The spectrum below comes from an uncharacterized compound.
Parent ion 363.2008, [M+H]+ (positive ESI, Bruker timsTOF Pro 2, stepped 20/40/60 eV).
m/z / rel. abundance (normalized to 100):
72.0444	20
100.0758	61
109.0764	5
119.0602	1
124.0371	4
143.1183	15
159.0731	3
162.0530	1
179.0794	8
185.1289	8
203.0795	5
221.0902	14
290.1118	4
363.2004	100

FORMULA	C16H25F3N4O2
SMILES	n1c(C)c(C2COCCN2C(=O)N(CC)CC)c(C)n1CC(F)(F)F
